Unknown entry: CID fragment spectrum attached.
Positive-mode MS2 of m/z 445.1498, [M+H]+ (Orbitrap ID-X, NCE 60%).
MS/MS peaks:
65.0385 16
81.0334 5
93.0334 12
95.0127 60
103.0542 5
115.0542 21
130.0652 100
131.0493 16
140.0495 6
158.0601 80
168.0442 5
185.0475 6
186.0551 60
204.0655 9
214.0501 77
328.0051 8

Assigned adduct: [M+H]+. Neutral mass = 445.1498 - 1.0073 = 444.1425 Da.
With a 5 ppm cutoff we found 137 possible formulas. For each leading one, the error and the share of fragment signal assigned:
C19H21ClN8O3 0.0 ppm, 98%
C18H21N8O4P +0.4 ppm, 98%
C16H24N6O7S -0.4 ppm, 98%
C24H20N4O5 -1.9 ppm, 98%
Parsimony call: C24H20N4O5 (-1.9 ppm, RDBE 17) beats C19H21ClN8O3, which covers the fragments equally but needs more heteroatom kinds.
Here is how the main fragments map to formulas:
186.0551 C11H8NO2+, loss of C13H13N3O3
158.0601 C10H8NO+, loss of C14H13N3O4
130.0652 C9H8N+, loss of C15H13N3O5
115.0542 C9H7+, loss of C15H14N4O5
95.0127 C5H3O2+, loss of C19H18N4O3
We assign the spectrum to N-{3-[3-(3-OXO-4-PROPYL-3,4-DIHYDRO-2H-1,4-BENZOXAZIN-6-YL)-1,2,4-OXADIAZOL-5-YL]PHENYL}FURAN-2-CARBOXAMIDE, formula C24H20N4O5, SMILES c1(-c2nc(-c3ccc4c(c3)N(CCC)C(=O)CO4)no2)cccc(NC(=O)c2ccco2)c1.
